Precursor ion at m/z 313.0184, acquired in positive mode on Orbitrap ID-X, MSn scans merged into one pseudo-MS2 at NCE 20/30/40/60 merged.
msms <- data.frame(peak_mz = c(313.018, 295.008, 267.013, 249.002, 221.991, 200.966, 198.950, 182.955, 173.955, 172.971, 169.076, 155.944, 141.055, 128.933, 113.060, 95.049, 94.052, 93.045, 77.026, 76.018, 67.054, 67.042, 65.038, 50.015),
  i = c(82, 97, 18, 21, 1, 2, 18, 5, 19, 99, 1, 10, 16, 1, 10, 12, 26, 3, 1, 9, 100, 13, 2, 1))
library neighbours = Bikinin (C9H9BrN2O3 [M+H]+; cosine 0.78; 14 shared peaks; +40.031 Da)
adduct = [M+H]+
neutral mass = 312.0110
formula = C12H13BrN2O3
groups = carboxylic acid, amide, pyridine, aryl bromide
smiles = O=C(O)C1CCC(C(=O)Nc2ccc(Br)cn2)C1
